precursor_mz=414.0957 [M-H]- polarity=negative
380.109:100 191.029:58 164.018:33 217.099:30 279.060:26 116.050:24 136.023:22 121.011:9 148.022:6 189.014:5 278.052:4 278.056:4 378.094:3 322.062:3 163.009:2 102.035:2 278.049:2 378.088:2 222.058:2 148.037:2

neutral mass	415.1024
candidate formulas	C20H21N3O3S2 (+1.3 ppm), C19H26ClNO3S2 (-3.1 ppm), C10H24F2N3O8PS (+9.6 ppm); 205 CHNOPSFCl formulas within 10 ppm
formula	C20H21N3O3S2
groups	amide; alcohol; thioether; benzene ring; thiophene; pyrimidine
smiles	c12sc3nc(SCc4ccc(C(=O)NCCCO)cc4)[nH]c(=O)c3c1CCC2
instrument	Bruker timsTOF Pro 2
collision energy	60 eV
ccs	193.6
